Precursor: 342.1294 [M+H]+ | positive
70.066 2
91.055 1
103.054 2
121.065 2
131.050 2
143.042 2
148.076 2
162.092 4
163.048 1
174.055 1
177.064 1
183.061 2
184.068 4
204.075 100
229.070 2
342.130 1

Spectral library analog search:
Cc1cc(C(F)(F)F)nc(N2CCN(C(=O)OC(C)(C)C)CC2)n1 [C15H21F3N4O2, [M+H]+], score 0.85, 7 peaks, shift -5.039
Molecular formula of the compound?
C13H14F3N7O
PRECURSOR_FORMULA:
C13H15F3N7O+
Compound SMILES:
Cc1cc(C(F)(F)F)nc(N(C)Cc2nnc3n2CCNC3=O)n1
Instrument:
Bruker timsTOF Pro 2
Which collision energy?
40 eV
Collision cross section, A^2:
171.0
